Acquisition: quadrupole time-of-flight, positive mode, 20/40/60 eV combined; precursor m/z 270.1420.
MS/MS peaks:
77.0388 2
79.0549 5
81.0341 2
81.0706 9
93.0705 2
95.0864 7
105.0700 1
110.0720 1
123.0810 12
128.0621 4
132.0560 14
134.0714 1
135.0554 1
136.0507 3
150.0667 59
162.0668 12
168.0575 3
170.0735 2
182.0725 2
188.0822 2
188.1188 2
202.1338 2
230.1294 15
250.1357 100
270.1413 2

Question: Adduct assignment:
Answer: [M+H]+
Question: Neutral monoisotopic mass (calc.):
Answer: 269.1340
Question: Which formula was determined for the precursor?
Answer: C13H18F2N3O+
Question: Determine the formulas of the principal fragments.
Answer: 250.1357 C13H17FN3O+, 230.1294 C13H16N3O+, 150.0667 C7H8N3O+, 132.0560 C7H6N3+, 123.0810 C8H11O+
Question: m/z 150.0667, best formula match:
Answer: C7H8N3O+
Question: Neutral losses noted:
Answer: FH (hydrogen fluoride) to 250.1357
Question: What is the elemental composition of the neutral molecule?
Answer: C13H17F2N3O
Question: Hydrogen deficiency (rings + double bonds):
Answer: 6
Question: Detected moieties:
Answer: amide; pyrazole
Question: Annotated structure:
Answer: C1CCC2C(C1)C2C(=O)Nc1c(C(F)F)n[nH]c1C
